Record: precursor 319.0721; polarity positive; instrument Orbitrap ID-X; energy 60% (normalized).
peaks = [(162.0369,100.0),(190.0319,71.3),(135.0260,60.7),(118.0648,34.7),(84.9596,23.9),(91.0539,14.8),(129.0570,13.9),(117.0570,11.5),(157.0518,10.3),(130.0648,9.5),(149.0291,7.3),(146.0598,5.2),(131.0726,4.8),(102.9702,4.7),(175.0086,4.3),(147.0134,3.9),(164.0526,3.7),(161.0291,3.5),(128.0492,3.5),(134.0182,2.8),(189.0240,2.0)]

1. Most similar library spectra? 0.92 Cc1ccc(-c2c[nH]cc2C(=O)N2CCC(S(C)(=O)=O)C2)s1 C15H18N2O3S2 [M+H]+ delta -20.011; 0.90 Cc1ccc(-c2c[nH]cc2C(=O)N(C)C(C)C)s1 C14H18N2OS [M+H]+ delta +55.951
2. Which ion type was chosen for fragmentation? [M+H]+
3. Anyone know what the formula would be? C13H13F3N2O2S
4. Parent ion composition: C13H14F3N2O2S+
5. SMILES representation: C(=O)(NCC(O)C(F)(F)F)c1c[nH]cc1-c1ccc(C)s1
